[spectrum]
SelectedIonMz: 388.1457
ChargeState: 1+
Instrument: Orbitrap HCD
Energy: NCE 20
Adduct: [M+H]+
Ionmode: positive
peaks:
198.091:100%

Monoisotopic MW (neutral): 387.1383
Which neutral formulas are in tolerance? C23H18FN3O2 (+0.3 ppm), C18H21F4N3S (-2.1 ppm), C13H24F6NO3P (-3.6 ppm), C15H31ClNO4PS (-4.1 ppm), C22H23ClFNO2 (-4.4 ppm); 58 CHNOPSFCl formulas within 5 ppm
What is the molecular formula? C23H18FN3O2
Fragment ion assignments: 198.091 C13H12NO+
Fragment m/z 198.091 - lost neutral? C10H7FN2O
Resolved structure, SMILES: c1(-c2ccc(OCCNC(=O)c3ccc4ccccc4c3)nn2)ccc(F)cc1
